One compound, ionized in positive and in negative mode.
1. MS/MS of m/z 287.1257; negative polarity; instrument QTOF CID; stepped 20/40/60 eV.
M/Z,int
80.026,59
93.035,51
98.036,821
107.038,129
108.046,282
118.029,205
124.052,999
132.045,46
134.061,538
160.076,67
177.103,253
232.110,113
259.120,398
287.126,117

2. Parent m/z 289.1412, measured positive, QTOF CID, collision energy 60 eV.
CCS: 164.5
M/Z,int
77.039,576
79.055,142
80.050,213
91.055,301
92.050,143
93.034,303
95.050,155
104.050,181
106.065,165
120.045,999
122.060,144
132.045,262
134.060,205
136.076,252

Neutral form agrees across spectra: 288.1330 from 287.1257 as [M-H]-; 288.1339 from 289.1412 as [M+H]+.
{"formula": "C13H16N6O2", "fragments": "from the [M-H]- precursor, 177.103 C10H13N2O-, 160.076 C10H10NO-, 134.061 C8H8NO-, 118.029 C7H4NO-, 108.046 C6H6NO-", "smiles": "O=C(Cn1cnnn1)N1CCN(c2ccccc2O)CC1", "name": "1-[4-(2-hydroxyphenyl)piperazin-1-yl]-2-(1H-1,2,3,4-tetrazol-1-yl)ethan-1-one"}
